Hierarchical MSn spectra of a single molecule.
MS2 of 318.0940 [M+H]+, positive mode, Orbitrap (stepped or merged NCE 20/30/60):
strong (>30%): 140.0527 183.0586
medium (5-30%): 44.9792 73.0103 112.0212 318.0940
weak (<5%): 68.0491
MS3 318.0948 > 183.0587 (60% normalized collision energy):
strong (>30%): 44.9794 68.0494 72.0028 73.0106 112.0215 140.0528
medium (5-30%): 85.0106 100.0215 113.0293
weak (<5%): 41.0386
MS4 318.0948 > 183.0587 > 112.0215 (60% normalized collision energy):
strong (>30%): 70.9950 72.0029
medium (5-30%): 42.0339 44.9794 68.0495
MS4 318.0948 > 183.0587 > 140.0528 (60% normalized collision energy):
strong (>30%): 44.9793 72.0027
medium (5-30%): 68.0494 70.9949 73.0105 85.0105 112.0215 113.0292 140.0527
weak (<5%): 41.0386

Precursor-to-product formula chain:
C12H20N3O3S2+ -(C4H9NO2S)-> C8H11N2OS+ -(C3H5NO)-> C5H6NS+
C12H20N3O3S2+ -(C4H9NO2S)-> C8H11N2OS+ -(CHNO)-> C7H10NS+
1. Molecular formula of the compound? C12H19N3O3S2
2. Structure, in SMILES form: CCC(NC(=O)N1CCS(=O)(=O)CC1)c1nc(C)cs1
